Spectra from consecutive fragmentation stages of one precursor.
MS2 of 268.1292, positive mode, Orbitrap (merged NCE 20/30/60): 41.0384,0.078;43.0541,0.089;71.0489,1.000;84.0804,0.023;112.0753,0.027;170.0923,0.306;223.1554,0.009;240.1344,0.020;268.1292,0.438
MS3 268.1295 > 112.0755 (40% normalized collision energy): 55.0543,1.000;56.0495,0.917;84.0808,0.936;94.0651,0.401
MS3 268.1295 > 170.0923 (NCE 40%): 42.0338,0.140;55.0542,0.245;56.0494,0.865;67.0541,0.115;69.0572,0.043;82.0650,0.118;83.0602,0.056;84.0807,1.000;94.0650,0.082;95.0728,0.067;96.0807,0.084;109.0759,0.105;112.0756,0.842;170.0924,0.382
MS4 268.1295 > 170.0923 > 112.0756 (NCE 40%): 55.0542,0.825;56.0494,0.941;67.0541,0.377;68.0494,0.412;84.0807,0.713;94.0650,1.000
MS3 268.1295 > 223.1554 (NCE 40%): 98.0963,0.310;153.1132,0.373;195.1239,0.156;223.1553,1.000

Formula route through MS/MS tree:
C12H18N3O4+ -(C6H8N2O3)-> C6H10NO+
C12H18N3O4+ -(C5H6O2)-> C7H12N3O2+ -(CH2N2O)-> C6H10NO+
Selected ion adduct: [M+H]+
Formula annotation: C12H17N3O4
What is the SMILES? O=C(C1CCCO1)N1CCC(c2n[nH]c(=O)o2)CC1
